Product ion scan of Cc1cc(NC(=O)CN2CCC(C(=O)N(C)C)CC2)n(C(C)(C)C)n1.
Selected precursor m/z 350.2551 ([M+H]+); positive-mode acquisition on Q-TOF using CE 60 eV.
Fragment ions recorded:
72.045:13 80.050:4 81.058:3 84.081:4 94.065:8 95.073:9 96.081:100 98.097:4 110.072:22 112.076:4 124.076:23 126.092:37 138.067:8 140.108:68 152.072:5 169.134:48 174.103:4
